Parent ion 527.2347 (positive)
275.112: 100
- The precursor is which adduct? [2M+Na]+
- Write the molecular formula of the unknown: C11H16N4O3
- MS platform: Bruker timsTOF Pro 2
- Energy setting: 20 eV
- CCS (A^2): 243.1
